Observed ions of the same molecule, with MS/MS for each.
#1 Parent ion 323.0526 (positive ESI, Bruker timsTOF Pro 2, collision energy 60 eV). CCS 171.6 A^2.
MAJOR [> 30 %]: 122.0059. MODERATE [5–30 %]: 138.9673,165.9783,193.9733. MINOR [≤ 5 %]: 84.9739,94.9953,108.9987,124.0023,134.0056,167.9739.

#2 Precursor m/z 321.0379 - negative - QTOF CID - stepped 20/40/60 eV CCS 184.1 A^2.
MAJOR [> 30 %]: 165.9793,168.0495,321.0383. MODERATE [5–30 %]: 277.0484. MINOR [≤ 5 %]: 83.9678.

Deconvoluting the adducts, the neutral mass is 322.0453 from 323.0526 as [M+H]+, 322.0452 from 321.0379 as [M-H]-.
{"formula": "C14H14N2O3S2", "fragments": "from the [M+H]+ precursor, 193.9733 C8H4NOS2+; 165.9783 C7H4NS2+", "smiles": "n1c(C(=O)N2CCC(C(=O)O)CC2)csc1-c1cccs1"}
